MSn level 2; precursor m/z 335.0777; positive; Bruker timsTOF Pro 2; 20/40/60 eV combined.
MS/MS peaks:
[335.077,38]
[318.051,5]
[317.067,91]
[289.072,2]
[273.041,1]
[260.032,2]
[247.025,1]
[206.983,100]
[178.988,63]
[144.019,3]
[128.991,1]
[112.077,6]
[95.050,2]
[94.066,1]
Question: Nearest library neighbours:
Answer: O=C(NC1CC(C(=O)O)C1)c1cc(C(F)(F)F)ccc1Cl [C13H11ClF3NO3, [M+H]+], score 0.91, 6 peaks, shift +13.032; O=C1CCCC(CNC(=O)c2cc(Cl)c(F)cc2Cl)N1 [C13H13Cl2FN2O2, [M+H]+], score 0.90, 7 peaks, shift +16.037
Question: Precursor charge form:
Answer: [M+H]+
Question: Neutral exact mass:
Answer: 334.0696
Question: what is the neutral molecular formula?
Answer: C14H14ClF3N2O2
Question: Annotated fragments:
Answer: 317.067 C14H13ClF3N2O+; 206.983 C8H3ClF3O+; 178.988 C7H3ClF3+
Question: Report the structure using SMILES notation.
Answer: Clc1ccc(C(=O)NCC2CCCC(=O)N2)cc1C(F)(F)F
